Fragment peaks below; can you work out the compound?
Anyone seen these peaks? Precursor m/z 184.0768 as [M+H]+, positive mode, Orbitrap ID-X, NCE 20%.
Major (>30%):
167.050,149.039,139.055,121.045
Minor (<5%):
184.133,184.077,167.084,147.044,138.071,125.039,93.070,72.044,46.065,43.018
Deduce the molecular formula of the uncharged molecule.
C9H10FNO2
Proposed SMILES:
CC(N)(C(=O)O)c1ccccc1F
